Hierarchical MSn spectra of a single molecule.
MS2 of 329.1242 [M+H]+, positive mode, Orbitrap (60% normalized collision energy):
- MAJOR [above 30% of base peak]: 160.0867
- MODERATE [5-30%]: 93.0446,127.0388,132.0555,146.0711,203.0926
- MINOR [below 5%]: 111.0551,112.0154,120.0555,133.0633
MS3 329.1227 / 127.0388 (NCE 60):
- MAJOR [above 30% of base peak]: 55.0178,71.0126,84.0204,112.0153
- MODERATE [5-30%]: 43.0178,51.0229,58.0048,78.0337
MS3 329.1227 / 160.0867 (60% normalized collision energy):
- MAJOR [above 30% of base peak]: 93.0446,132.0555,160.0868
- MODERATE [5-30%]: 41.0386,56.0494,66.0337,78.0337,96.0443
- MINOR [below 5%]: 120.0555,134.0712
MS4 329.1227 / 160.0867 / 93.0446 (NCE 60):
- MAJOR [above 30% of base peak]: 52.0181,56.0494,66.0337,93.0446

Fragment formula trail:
C16H17N4O4+, minus C10H10N4O gives C6H7O3+
C16H17N4O4+, minus C7H7NO4 gives C9H10N3+
{"formula": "C16H16N4O4", "smiles": "COc1coc(C(=O)NCCCc2nnc3ccccn23)cc1=O"}
